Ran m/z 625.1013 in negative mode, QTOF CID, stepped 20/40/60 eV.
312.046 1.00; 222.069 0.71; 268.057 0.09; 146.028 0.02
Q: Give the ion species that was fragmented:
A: [2M-H]-
Q: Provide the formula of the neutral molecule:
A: C14H16ClNO3S
Q: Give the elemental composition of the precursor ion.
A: C28H31Cl2N2O6S2-
Q: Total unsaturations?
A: 7
Q: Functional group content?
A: carboxylic acid; amide; thioether; benzene ring; aryl chloride
Q: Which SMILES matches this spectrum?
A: O=C(CCc1ccccc1Cl)NC1(C(=O)O)CCSC1
